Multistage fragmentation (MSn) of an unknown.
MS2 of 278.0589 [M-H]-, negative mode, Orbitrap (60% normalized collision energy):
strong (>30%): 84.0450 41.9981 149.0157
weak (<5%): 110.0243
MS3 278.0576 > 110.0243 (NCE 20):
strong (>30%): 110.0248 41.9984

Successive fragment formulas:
C14H13ClNO3- -(C9H9ClO)-> C5H4NO2-
{"formula": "C14H14ClNO3", "smiles": "O=C(O)C1CC1C(=O)NC1CCc2c(Cl)cccc21"}
